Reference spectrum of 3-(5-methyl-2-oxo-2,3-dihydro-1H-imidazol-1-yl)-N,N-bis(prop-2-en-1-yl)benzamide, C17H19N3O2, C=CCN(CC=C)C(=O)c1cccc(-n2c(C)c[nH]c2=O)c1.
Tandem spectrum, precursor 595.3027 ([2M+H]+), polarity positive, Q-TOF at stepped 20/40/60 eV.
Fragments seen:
173.0717(14%),201.0662(88%),241.0979(6%),298.1557(100%),595.3041(2%)
